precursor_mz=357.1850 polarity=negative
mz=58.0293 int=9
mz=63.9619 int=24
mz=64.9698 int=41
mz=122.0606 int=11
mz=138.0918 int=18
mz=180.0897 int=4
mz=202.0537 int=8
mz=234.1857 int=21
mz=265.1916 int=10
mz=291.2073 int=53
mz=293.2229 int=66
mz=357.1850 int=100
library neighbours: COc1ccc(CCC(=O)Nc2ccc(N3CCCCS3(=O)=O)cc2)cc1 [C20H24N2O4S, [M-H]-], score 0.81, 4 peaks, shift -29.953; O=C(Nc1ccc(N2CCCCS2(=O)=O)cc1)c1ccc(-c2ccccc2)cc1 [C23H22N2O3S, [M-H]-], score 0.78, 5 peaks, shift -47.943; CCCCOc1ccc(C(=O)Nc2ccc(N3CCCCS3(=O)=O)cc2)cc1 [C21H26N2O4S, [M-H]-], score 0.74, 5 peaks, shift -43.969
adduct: [M-H]-
formula: C17H30N2O4S
fragments: 293.2229 C17H29N2O2-; 291.2073 C17H27N2O2-; 234.1857 C15H24NO-; 64.9698 HO2S-; 63.9619 O2S-
smiles: CC(=O)N1CC2(C1)C(C(=O)NC(C)(C)CC(C)(C)C)CCS2(=O)=O
instrument: Orbitrap ID-X
collision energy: NCE 20
